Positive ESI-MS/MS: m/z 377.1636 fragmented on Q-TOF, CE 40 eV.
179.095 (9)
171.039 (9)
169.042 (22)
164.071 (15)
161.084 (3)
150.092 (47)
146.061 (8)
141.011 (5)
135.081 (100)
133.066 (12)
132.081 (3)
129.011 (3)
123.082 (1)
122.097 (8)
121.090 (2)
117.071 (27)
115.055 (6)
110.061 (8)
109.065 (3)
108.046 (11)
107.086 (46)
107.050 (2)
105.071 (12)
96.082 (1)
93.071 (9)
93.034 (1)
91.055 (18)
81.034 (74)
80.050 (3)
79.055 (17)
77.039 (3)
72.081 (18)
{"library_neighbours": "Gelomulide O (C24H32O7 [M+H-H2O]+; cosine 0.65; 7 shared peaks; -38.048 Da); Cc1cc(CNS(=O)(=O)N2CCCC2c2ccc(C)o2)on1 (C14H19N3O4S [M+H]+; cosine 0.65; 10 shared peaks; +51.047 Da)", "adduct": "[M+H]+", "neutral_mass": "376.1554", "formula": "C20H25ClN2O3", "fragments": "150.092 C9H12NO+, 135.081 C9H11O+, 81.034 C5H5O+", "rdbe": "9", "name": "2-(4-chlorophenoxy)-N-[2-(furan-2-yl)-2-(pyrrolidin-1-yl)ethyl]-2-methylpropanamide", "smiles": "c1ccc(C(CNC(=O)C(C)(C)Oc2ccc(Cl)cc2)N2CCCC2)o1"}
